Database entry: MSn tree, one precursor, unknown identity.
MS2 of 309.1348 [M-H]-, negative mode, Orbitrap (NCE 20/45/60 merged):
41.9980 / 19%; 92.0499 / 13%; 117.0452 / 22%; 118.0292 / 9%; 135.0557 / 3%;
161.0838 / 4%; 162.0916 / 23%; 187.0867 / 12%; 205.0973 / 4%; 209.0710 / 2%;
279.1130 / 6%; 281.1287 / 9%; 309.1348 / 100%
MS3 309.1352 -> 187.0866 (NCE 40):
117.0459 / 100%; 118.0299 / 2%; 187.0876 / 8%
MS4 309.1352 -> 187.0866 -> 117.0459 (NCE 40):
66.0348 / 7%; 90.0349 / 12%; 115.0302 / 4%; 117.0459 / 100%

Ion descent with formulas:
C17H17N4O2- -(C6H6N2O)-> C11H11N2O- -(C4H6O)-> C7H5N2-
Elemental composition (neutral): C17H18N4O2
Assigned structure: N(=Cc1cccnc1)NC(=O)c1ccc(NC(=O)CCC)cc1
